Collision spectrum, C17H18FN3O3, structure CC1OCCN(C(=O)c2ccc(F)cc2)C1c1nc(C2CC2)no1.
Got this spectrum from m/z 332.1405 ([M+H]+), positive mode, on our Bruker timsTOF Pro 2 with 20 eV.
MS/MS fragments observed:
{110.112:10 123.026:100 [C7H4FO+] 159.119:13 170.072:12 230.076:12 304.151:21}
CCS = 255.0
